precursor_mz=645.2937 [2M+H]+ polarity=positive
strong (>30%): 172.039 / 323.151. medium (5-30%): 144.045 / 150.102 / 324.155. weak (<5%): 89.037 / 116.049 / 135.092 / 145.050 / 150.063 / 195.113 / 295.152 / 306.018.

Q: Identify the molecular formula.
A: C18H18N4O2
Q: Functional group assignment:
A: amide, benzene ring, pyridine, piperidine, pyrazole
Q: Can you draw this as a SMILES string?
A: O=C(c1cc(O)nc2ccccc12)N1CCC(c2ccn[nH]2)CC1
Q: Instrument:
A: Bruker timsTOF Pro 2
Q: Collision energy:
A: 60 eV
Q: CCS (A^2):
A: 245.1
